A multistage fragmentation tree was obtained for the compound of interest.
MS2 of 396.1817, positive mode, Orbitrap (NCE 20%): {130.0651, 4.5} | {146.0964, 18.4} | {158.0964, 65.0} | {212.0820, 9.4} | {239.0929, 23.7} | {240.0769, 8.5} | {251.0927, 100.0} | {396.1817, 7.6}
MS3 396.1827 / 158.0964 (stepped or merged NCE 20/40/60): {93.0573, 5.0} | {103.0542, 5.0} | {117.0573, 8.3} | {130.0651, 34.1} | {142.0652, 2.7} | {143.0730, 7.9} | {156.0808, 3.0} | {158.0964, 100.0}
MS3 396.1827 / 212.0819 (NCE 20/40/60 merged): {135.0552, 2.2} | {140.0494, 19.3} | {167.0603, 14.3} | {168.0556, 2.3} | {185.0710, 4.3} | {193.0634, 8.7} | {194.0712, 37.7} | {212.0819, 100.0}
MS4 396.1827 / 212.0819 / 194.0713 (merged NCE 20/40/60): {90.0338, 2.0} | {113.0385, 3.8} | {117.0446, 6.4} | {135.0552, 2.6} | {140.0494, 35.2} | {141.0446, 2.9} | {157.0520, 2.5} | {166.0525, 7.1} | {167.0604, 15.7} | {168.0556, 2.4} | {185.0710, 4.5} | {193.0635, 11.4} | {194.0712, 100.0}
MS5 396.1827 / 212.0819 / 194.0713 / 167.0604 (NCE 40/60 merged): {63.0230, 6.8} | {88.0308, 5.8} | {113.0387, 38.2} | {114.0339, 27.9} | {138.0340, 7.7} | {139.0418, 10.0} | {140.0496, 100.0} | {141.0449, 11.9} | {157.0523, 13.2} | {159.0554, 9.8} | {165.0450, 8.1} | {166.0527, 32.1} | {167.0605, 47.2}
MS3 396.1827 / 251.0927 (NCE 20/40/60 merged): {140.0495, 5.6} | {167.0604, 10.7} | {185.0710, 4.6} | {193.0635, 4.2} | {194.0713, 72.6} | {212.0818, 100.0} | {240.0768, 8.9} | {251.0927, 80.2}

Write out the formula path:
C24H22N5O+, minus C13H10N4O gives C11H12N+
C24H22N5O+, minus C12H12N2 gives C12H10N3O+, minus H2O gives C12H8N3+, minus CHN gives C11H7N2+
C24H22N5O+, minus C10H11N gives C14H11N4O+
Question: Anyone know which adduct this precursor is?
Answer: [M+H]+
Question: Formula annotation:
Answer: C24H21N5O
Question: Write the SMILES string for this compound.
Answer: C1(c2cccnc2)N(C(=O)c2cc(-c3cnc4[nH]ccc4c3)ccn2)CC12CCC2
